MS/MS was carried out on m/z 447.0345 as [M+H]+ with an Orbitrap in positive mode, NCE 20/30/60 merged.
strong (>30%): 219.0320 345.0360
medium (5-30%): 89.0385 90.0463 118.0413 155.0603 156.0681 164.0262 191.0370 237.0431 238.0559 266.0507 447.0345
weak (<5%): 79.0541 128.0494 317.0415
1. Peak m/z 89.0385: C7H5+
2. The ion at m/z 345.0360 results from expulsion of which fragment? C3H3ClN2
3. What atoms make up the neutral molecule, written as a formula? C19H15ClN4O3S2
4. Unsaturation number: 14
5. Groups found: amide, sulfone, benzene ring, pyrazole, thiazole, aryl chloride
6. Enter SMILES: CS(=O)(=O)c1ccc2nc(NC(=O)c3cccc(Cn4cc(Cl)cn4)c3)sc2c1
7. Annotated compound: 3-[(4-chloro-1H-pyrazol-1-yl)methyl]-N-[6-(methylsulfonyl)-1,3-benzothiazol-2-yl]benzamide
